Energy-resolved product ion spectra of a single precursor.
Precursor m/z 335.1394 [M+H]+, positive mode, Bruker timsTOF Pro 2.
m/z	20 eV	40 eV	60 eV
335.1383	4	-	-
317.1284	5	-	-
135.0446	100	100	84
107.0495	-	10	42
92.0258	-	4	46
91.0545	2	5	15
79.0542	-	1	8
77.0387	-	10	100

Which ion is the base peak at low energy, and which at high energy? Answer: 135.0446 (C8H7O2+) and 77.0387 (C6H5+), respectively.
What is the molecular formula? C20H18N2O3
Top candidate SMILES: COc1ccc(C(=O)Nc2cccn(Cc3ccccc3)c2=O)cc1
Identify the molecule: N-(1-benzyl-2-oxo-1,2-dihydropyridin-3-yl)-4-methoxybenzamide
